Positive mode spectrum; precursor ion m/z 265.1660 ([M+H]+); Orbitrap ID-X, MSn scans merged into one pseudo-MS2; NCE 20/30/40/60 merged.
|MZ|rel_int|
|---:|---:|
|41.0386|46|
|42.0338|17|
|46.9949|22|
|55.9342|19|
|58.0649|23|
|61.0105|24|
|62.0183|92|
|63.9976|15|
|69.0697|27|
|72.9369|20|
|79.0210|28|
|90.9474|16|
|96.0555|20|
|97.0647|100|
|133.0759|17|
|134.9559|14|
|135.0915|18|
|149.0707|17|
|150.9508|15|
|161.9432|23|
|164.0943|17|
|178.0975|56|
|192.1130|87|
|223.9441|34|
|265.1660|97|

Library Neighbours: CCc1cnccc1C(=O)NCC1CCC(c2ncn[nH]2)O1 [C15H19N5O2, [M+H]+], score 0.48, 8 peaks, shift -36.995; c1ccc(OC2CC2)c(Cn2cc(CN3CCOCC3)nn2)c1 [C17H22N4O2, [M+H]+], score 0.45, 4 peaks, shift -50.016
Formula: C13H20N4O2
Rdbe: 6
Smiles: CC1(C)CC1C(=O)Nc1cnn(CC(=O)N(C)C)c1
